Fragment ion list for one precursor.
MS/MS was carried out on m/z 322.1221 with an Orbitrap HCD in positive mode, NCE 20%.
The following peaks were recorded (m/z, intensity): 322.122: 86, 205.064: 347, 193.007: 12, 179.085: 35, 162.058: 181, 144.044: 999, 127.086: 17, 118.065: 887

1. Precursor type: [M+H]+
2. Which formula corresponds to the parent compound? C15H19N3O3S
3. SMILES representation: CS(=O)(=O)N1CCCC(NC(=O)c2cc3ccccc3[nH]2)C1
